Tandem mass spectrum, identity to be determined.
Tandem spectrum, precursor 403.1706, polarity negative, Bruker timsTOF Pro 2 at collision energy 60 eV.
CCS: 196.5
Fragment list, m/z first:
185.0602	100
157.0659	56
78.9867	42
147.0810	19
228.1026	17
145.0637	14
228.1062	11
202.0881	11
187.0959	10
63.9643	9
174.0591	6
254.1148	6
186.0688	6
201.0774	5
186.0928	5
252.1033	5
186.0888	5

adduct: [M-H]-
formula: C21H28N2O4S
name: 2-(6,7-dimethyl-1-benzofuran-3-yl)-N-[1,1-dioxo-4-(piperidin-1-yl)-1lambda6-thiolan-3-yl]acetamide
smiles: C1CCCCN1C1CS(=O)(=O)CC1NC(=O)Cc1coc2c(C)c(C)ccc12
